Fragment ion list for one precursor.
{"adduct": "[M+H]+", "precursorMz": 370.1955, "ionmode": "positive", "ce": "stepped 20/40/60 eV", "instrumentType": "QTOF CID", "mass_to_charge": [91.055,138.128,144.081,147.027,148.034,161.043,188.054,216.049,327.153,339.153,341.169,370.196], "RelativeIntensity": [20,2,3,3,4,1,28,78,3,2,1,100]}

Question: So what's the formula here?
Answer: C21H27N3OS
Question: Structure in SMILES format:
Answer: Cc1nc(Cc2ccccc2)sc1C(=O)N1CCC2(CCCN2C)CC1
Question: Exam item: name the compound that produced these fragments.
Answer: 8-(2-benzyl-4-methyl-1,3-thiazole-5-carbonyl)-1-methyl-1,8-diazaspiro[4.5]decane
